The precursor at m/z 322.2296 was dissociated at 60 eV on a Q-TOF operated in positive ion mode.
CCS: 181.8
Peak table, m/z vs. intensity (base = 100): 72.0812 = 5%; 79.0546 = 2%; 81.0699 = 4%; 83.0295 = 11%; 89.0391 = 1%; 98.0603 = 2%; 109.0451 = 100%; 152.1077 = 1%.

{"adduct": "[M+H]+", "neutral_mass": "321.2216", "candidate_formulas": "C18H28FN3O (+2.1 ppm), C16H33FNO2P (-3.0 ppm), C21H27N3 (+5.7 ppm); 11 CHNOPSFCl formulas within 10 ppm", "formula": "C18H28FN3O", "fragments": "109.0451 C7H6F+; 81.0699 C6H9+; 72.0812 C4H10N+", "name": "3-amino-N-[2-(dimethylamino)ethyl]-N-[(4-fluorophenyl)methyl]cyclohexane-1-carboxamide", "smiles": "CN(C)CCN(Cc1ccc(F)cc1)C(=O)C1CCCC(N)C1"}
